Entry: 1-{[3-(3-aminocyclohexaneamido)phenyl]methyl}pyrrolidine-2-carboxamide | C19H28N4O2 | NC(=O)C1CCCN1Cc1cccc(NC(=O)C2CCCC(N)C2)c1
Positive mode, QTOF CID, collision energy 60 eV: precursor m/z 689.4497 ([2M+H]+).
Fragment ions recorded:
strong (>30%): 300.207
medium (5-30%): 345.230 106.065 175.124 283.180 328.203 126.092
Ion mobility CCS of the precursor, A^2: 257.9
